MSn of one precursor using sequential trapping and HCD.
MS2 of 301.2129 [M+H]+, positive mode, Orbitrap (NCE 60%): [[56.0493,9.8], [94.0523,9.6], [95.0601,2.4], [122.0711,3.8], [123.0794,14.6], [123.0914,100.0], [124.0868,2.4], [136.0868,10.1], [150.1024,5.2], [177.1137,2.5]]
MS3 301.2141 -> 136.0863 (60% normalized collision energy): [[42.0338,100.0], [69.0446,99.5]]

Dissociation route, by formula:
C16H25N6+ -(C9H15N3)-> C7H10N3+
Formula	C16H24N6
Smiles	Cc1nccc(N2CCN(Cc3c(C)nn(C)c3C)CC2)n1
